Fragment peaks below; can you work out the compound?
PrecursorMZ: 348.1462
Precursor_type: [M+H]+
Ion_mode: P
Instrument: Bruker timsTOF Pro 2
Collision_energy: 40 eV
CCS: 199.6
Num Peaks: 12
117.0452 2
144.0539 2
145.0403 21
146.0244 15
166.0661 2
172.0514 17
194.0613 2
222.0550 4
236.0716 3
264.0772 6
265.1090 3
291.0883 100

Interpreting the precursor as [M+H]+ gives M = 348.1462 - 1.0073, i.e. 347.1389 Da.
Accurate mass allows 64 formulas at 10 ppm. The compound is C19H17N5O2 (+2.0 ppm, 14 rings plus double bonds).
My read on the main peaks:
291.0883 C16H11N4O2+, loss of C3H7N
222.0550 C14H8NO2+, loss of C5H10N4
172.0514 C9H6N3O+, loss of C10H12N2O
146.0244 C8H4NO2+, loss of C11H14N4
145.0403 C8H5N2O+, loss of C11H13N3O
Bond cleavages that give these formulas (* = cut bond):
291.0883 *C(=O)c1ccccc1NC(=O)c1ccc(-n2cncn2)cc1
222.0550 *C(=O)c1ccccc1NC(=O)c1ccc(*)cc1
172.0514 *C(=O)c1ccc(-n2cncn2)cc1
146.0244 *C(=O)Nc1ccccc1C(*)=O
All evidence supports C19H17N5O2 with the connectivity O=C(Nc1ccccc1C(=O)NC1CC1)c1ccc(-n2cncn2)cc1.
